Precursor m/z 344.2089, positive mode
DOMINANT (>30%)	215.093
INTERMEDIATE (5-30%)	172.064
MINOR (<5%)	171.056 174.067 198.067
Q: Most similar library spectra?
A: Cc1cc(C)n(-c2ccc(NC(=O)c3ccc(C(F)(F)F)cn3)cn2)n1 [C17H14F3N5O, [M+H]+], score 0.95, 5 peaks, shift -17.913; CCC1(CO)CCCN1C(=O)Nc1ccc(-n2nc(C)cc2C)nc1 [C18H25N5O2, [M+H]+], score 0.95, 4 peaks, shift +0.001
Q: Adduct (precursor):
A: [M+H]+
Q: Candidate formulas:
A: C18H25N5O2 (+2.3 ppm), C18H33NOS2 (+3.7 ppm), C13H26ClN9 (+4.8 ppm), C13H25F4N5O (+6.1 ppm), C12H30ClN5O4 (+8.7 ppm); 28 CHNOPSFCl formulas within 10 ppm
Q: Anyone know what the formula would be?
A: C18H25N5O2
Q: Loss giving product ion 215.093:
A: C7H15NO
Q: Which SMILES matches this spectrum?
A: C1CC(COC)CN(C(=O)Nc2ccc(-n3nc(C)cc3C)nc2)C1
Q: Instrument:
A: Bruker timsTOF Pro 2
Q: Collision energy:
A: 40 eV
Q: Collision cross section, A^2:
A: 188.2
